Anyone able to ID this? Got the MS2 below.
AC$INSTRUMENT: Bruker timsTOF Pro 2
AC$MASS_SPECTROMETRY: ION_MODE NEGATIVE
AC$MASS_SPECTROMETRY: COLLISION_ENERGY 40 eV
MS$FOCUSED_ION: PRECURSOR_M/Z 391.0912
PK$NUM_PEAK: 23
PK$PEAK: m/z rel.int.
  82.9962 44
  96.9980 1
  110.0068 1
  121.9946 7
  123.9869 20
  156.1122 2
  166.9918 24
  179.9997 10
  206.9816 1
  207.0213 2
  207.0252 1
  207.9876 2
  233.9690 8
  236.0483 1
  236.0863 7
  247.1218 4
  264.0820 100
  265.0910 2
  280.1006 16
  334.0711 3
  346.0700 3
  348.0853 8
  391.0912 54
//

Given [M-H]-, one obtains M = 391.0912 + 1.0073 = 392.0985 Da.
187 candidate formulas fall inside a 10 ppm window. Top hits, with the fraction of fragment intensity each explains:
C12H23F2N2O6PS +0.6 ppm, 96%
C14H21FN4O4S2 -0.9 ppm, 96%
C12H15F3N8O2S -1.5 ppm, 95%
C11H19F3N4O6S +1.9 ppm, 96%
C17H20N4O3S2 +2.0 ppm, 98%
Fragment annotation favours C17H20N4O3S2, with a +2.0 ppm error and RDBE of 10.
Which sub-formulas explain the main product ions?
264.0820 C12H14N3O2S-, loss of C5H5NOS
179.9997 C7H4N2O2S-, loss of C10H15N2OS
166.9918 C6H3N2O2S-, loss of C11H16N2OS
123.9869 C5H2NOS-, loss of C12H17N3O2S
82.9962 C4H3S-, loss of C13H16N4O3S
Interpreted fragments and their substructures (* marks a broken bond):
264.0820 *c1sccc1C(=O)N1CCCN(CC(N)=O)CC1
123.9869 *NC(=O)c1cccs1
82.9962 *c1cccs1
It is N-{3-[4-(carbamoylmethyl)-1,4-diazepane-1-carbonyl]thiophen-2-yl}thiophene-2-carboxamide, C17H20N4O3S2; SMILES string NC(=O)CN1CCCN(C(=O)c2ccsc2NC(=O)c2cccs2)CC1.
